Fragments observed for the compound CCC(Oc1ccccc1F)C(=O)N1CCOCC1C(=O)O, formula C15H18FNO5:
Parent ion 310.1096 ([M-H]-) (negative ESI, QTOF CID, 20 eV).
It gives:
Abundant (30-100%): m/z 111.025 [C6H4FO-], 197.062
Less abundant (5-30%): m/z 177.056, 179.051 [C10H8FO2-], 85.028 [C4H5O2-]
Low abundance (0-5%): m/z 310.110 [C15H17FNO5-], 149.060 [C9H9O2-]
CCS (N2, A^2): 181.3
